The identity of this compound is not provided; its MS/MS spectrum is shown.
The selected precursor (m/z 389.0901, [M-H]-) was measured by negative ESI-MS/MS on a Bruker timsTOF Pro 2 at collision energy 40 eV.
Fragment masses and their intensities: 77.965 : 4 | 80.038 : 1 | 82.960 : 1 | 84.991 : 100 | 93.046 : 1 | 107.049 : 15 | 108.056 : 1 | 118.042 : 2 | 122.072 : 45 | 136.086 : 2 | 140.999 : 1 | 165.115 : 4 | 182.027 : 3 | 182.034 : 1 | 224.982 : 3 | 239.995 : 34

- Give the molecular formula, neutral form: C15H17F3N4O3S
- Name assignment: 2-(1H-imidazol-2-yl)-1-methyl-4-[2-(trifluoromethoxy)benzenesulfonyl]piperazine
- Annotated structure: CN1CCN(S(=O)(=O)c2ccccc2OC(F)(F)F)CC1c1ncc[nH]1
